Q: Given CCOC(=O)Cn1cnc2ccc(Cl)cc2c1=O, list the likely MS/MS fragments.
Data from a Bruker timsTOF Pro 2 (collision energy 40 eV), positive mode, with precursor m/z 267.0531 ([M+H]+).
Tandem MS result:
126.011 7
138.011 3
154.006 10
163.006 8 C8H4ClN2+
163.990 7 C8H3ClNO+
165.022 4 C8H6ClN2+
166.006 8
181.017 100 C8H6ClN2O+
182.001 16
195.032 3 C9H8ClN2O+
239.023 20 C10H8ClN2O3+
CCS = 158.4
